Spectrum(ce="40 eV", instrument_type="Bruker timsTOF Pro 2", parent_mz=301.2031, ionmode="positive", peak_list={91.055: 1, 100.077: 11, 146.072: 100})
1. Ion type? [M+H]+
2. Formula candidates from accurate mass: C14H25FN4O2 (-1.1 ppm), C17H24N4O (+2.7 ppm), C16H29ClN2O (-3.4 ppm), C14H28N4OS (-8.5 ppm); 11 CHNOPSFCl formulas within 10 ppm
3. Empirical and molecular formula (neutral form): C17H24N4O
4. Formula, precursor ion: C17H25N4O+
5. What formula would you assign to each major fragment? 146.072 C8H8N3+; 100.077 C5H10NO+
6. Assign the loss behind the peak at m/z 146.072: C9H17NO
7. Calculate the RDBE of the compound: 8
8. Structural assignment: c1ccccc1-n1cnnc1CNC1CC(OC(C)(C)C)C1
